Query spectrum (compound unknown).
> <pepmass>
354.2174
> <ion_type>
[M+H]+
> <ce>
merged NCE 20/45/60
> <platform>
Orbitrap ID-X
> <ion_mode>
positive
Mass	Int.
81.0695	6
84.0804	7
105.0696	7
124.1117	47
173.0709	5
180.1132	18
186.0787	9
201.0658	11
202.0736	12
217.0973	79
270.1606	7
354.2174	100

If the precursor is [M+H]+, then M = 354.2174 - 1.0073 = 353.2101 Da.
5 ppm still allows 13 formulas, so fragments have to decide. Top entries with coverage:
C21H27N3O2 -0.6 ppm, 100%
C13H29ClFN7O -1.4 ppm, 76%
C14H27N9S -2.5 ppm, 76%
The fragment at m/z 186.0787 argues against C14H27N9S, since only C21H27N3O2 gives a fit, namely C11H10N2O+.
Selected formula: C21H27N3O2 (error -0.6 ppm, RDBE 10).
Explained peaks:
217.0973 C12H13N2O2+, loss of C9H15N
202.0736 C11H10N2O2+, loss of C10H18N
201.0658 C11H9N2O2+, loss of C10H19N
186.0787 C11H10N2O+, loss of C10H18NO
124.1117 C8H14N+, loss of C13H14N2O2
Formula C21H27N3O2 - structure COc1cc2nccc(N3CC(N4CC5CCCC5C4)C3)c2cc1OC.
